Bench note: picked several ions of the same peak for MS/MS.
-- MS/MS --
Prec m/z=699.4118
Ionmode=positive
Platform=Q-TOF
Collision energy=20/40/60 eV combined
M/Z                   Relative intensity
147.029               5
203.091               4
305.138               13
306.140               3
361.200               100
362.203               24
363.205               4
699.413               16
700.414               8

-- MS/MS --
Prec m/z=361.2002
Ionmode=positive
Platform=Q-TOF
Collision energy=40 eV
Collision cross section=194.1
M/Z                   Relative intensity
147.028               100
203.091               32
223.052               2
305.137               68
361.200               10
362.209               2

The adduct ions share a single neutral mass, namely 338.2113 from 699.4118 as [2M+Na]+; 338.2110 from 361.2002 as [M+Na]+.
{"formula": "C20H26N4O", "fragments": "from the [2M+Na]+ precursor, 361.200 C20H26N4NaO+; 305.138 C16H18N4NaO+; 203.091 C8H12N4NaO+; 147.029 C4H4N4NaO+", "smiles": "CC(C)(C)n1cnc(C(=O)N2CC3(CCCC3)C2c2ccccc2)n1"}
